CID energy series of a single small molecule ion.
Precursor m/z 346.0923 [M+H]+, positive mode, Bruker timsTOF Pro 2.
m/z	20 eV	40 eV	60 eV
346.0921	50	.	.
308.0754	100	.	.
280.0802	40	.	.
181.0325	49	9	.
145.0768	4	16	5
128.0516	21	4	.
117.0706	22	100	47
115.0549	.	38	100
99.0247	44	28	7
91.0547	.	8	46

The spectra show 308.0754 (C15H15FNO3S+) as the strongest signal at low energy, with 115.0549 (C6H8FO+) taking its place at high energy.
Exercise: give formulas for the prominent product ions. 308.0754 C15H15FNO3S+; 280.0802 C14H15FNO2S+; 115.0549 C6H8FO+; 91.0547 C7H7+. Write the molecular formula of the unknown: C15H17F2NO4S. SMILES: O=C(O)C1CN(S(=O)(=O)c2ccc3c(c2)CCC3)CCC1(F)F.
